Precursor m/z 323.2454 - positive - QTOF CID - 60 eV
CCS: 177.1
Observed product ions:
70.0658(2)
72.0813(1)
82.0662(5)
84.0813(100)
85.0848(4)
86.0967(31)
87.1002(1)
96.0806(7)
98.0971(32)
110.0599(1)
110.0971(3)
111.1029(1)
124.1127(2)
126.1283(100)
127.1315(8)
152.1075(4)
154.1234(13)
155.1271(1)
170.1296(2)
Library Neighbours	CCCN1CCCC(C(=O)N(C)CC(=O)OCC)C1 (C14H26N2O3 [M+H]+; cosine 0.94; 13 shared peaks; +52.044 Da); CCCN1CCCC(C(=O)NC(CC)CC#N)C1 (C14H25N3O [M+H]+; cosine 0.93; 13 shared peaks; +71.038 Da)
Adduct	[M+H]+
Candidate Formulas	C15H35N2O3P (-1.3 ppm), C16H35ClN2O2 (-1.8 ppm), C17H30N4O2 (+3.9 ppm), C12H28F2N8 (-7.4 ppm), C10H27FN10O (+8.7 ppm); 11 CHNOPSFCl formulas within 10 ppm
Formula	C17H30N4O2
Fragments	154.1234 C9H16NO+; 152.1075 C9H14NO+; 126.1283 C8H16N+; 98.0971 C6H12N+; 96.0806 C6H10N+; 86.0967 C5H12N+; 84.0813 C5H10N+; 82.0662 C5H8N+
Smiles	CCCN1CCCC(C(=O)N2CCCC(N3CCNC3=O)C2)C1
Name	1-[1-(1-propylpiperidine-3-carbonyl)piperidin-3-yl]imidazolidin-2-one
